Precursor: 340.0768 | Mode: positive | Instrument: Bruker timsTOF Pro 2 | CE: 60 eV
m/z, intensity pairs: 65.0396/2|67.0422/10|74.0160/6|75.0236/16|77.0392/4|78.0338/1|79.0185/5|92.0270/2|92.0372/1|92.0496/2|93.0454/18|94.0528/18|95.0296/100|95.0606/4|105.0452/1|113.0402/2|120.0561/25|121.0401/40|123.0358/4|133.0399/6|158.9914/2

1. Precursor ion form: [M+H]+
2. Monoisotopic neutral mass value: 339.0689
3. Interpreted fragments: 133.0399 C7H5N2O+; 121.0401 C6H5N2O+; 120.0561 C6H6N3+; 95.0606 C5H7N2+; 95.0296 C6H4F+; 94.0528 C5H6N2+
4. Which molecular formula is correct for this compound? C14H14FN3O4S
5. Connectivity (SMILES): COC(=O)c1cc(C2CN(S(=O)(=O)c3cccc(F)c3)C2)n[nH]1
